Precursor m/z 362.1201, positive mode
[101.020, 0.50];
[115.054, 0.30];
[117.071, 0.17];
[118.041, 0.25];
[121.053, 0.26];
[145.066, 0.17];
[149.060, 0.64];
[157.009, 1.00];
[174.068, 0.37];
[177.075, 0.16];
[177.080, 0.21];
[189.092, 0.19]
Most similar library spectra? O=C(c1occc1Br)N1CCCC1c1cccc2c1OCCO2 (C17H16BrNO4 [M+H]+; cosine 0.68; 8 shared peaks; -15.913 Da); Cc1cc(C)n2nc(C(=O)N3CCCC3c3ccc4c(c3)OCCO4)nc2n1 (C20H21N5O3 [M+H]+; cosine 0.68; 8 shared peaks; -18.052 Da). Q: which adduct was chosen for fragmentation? [M+H]+. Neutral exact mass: 361.1126. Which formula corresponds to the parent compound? C19H17F2NO4. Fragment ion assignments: 118.041 C8H6O+, 115.054 C9H7+. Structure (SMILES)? O=C(NC(c1ccc2c(c1)OCCO2)C1CC1)c1c(O)cc(F)cc1F. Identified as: N-[cyclopropyl(2,3-dihydro-1,4-benzodioxin-6-yl)methyl]-2,4-difluoro-6-hydroxybenzamide. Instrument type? Bruker timsTOF Pro 2. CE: 60 eV. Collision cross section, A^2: 183.4.
